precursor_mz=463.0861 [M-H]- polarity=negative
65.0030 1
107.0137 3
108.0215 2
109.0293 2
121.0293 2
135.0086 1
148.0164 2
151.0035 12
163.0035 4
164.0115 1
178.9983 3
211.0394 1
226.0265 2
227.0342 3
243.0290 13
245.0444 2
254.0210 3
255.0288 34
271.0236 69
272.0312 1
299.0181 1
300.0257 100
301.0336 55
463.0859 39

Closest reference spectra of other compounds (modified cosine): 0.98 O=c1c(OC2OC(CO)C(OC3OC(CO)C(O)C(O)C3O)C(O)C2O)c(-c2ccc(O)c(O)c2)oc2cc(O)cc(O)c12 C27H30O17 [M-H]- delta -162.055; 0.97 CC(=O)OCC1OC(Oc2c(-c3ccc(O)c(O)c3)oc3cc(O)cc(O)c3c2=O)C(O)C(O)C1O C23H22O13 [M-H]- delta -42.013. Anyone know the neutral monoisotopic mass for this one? 464.0955. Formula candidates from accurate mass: C15H25ClO14 (+0.2 ppm), C16H21ClN4O10 (-2.7 ppm), C21H20O12 (-4.5 ppm); 204 CHNOPSFCl formulas within 5 ppm. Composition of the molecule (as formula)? C21H20O12. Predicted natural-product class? Shikimates and Phenylpropanoids > Flavonoids > Flavonols. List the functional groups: phenol, alcohol, glycoside, benzene ring. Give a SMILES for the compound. O=c1c(OC2OC(CO)C(O)C(O)C2O)c(-c2ccc(O)c(O)c2)oc2cc(O)cc(O)c12. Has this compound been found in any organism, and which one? Hypericum perforatum, Malus pumila, Malus domestica and 1007 more. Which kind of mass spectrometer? Orbitrap ID-X. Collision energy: NCE 20/30/60 merged.
